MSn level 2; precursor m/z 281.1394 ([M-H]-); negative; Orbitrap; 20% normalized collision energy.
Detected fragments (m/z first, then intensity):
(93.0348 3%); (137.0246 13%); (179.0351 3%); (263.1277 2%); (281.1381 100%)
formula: C15H22O5
class: Prenol lipids / Sesquiterpenoids
name: 12-Hydroxysydonic acid
smiles: CC(CO)CCCC(C)(O)c1ccc(C(=O)O)cc1O
